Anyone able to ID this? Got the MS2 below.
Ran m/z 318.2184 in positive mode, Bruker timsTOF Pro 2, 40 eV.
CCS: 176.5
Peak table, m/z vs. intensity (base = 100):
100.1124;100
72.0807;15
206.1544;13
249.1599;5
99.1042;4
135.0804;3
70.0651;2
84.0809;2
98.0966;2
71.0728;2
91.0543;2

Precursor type [M+H]+; M(neutral) = 318.2184 - 1.0073 = 317.2111 Da.
Formula: C18H27N3O2, +2.5 ppm, RDBE 7 (one of 12 candidates at 10 ppm).
What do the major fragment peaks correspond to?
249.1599 C14H21N2O2+, loss of C4H7N
206.1544 C13H20NO+, loss of C5H8N2O
100.1124 C6H14N+, loss of C12H14N2O2
99.1042 C6H13N+, loss of C12H15N2O2
72.0807 C4H10N+, loss of C14H18N2O2
Pieces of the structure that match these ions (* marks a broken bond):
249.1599 *C(=O)NCc1ccccc1OCCN(CC)CC
206.1544 *Cc1ccccc1OCCN(CC)CC
100.1124 *CCN(CC)CC
99.1042 *CCN(CC)CC
Solution: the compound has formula C18H27N3O2 and SMILES N1(C(=O)NCc2ccccc2OCCN(CC)CC)CC(=C)C1.
